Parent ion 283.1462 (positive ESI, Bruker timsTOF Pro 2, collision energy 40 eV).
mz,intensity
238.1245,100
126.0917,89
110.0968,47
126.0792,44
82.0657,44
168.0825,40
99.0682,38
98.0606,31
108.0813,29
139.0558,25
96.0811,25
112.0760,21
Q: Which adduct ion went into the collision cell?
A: [M+H]+
Q: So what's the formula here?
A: C14H19FN2O3
Q: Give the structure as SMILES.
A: NC(=O)C1(O)CCCN(CCOc2ccccc2F)C1
Q: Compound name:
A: 1-[2-(2-fluorophenoxy)ethyl]-3-hydroxypiperidine-3-carboxamide
